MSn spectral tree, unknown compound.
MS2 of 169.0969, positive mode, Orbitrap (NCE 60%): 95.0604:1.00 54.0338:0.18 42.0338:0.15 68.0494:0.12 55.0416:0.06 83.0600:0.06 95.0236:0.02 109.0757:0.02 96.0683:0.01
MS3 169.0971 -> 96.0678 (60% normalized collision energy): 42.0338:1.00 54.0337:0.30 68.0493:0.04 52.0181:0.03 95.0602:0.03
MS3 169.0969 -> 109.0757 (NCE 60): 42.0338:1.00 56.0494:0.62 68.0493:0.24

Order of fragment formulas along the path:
C8H13N2O2+ -(C3H5O2)-> C5H8N2+
C8H13N2O2+ -(C2H4O2)-> C6H9N2+
Adduct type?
[M+H]+
What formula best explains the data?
C8H12N2O2
Give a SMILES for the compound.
CC(Cc1cnn(C)c1)C(=O)O
